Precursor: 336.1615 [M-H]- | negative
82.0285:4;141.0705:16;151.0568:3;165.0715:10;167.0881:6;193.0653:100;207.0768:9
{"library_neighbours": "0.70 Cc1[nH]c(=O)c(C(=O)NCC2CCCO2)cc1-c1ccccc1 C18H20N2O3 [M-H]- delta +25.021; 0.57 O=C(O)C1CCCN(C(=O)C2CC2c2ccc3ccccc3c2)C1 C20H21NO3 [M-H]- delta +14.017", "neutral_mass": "337.1678", "formula": "C21H23NO3", "fragments": "193.0653 C14H9O-; 167.0881 C13H11-; 165.0715 C13H9-; 141.0705 C11H9-; 82.0285 C4H4NO-", "smiles": "CC1CN(C(=O)C2CC2c2ccc3ccccc3c2)CC1CC(=O)O", "instrument": "Bruker timsTOF Pro 2", "collision_energy": "60 eV", "ccs": "208.7"}
